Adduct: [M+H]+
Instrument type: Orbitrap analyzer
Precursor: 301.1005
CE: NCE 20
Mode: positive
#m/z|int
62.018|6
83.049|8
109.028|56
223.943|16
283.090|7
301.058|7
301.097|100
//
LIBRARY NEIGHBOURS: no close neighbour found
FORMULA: C16H16N2O2S
SMILES: Cc1ccc(C(=O)Nc2sc3c(c2C#N)CCC(C)C3)o1
